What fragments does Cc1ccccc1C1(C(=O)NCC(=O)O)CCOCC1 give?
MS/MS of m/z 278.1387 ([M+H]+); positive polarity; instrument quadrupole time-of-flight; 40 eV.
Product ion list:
91.055:20[C7H7+] 105.071:100[C8H9+] 117.071:82[C9H9+] 119.087:77[C9H11+] 131.086:85[C10H11+] 142.079:45[C11H10+] 145.102:50[C11H13+] 157.102:30[C12H13+]
